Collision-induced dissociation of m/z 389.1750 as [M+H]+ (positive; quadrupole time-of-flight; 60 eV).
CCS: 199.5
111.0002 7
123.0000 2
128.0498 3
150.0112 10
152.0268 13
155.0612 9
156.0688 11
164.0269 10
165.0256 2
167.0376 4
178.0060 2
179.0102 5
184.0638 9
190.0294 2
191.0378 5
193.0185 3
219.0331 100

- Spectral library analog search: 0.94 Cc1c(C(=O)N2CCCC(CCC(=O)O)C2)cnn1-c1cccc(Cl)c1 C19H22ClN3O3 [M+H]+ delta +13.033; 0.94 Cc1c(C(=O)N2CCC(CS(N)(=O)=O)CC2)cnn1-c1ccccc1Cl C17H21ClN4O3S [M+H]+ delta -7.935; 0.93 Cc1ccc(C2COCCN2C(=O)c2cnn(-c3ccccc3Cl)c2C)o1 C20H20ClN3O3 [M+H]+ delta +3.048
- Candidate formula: C20H25ClN4O2
- Formula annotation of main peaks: 219.0331 C11H8ClN2O+; 191.0378 C10H8ClN2+; 156.0688 C10H8N2+; 155.0612 C10H7N2+; 111.0002 C6H4Cl+
- Top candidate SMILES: CCN1CCN(C(=O)c2cnn(-c3cccc(Cl)c3)c2C)CC12CCOC2
